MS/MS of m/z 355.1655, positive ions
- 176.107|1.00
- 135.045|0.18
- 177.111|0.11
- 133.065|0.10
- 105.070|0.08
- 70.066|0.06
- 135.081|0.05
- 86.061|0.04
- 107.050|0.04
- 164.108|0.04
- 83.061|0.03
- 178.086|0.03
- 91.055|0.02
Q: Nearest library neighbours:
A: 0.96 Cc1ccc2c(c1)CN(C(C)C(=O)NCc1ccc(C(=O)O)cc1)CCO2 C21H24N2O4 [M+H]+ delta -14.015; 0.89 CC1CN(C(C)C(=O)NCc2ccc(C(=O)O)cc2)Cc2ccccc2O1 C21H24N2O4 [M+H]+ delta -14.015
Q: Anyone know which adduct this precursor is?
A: [M+H]+
Q: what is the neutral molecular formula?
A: C20H22N2O4
Q: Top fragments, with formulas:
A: 176.107 C11H14NO+; 135.045 C8H7O2+; 133.065 C9H9O+
Q: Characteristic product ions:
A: 91.055 = benzyl/tropylium
Q: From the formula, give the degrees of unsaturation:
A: 11
Q: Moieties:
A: carboxylic acid; amide; tertiary amine; benzene ring
Q: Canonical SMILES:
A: CC(C(=O)NCc1ccc(C(=O)O)cc1)N1CCOc2ccccc2C1
Q: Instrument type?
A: Bruker timsTOF Pro 2
Q: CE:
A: 40 eV
Q: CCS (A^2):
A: 188.9
